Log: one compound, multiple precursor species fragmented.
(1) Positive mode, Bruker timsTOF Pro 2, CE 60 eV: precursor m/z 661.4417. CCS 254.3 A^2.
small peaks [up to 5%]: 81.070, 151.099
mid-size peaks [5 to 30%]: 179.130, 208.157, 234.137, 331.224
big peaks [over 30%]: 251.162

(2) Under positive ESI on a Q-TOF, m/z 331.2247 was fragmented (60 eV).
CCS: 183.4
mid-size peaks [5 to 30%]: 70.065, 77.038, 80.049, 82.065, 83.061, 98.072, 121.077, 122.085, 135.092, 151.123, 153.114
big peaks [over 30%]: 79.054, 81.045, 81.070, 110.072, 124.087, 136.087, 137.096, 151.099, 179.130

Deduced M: 330.2172 from 661.4417 as [2M+H]+; 330.2174 from 331.2247 as [M+H]+.
{"formula": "C17H26N6O", "fragments": "from the [2M+H]+ precursor, 331.224 C17H27N6O+, 251.162 C11H19N6O+, 234.137 C11H16N5O+, 208.157 C10H18N5+, 179.130 C9H15N4+", "smiles": "CCc1nnc2n1CCN(C1CN(C(=O)NC3C=CCCC3)C1)C2"}
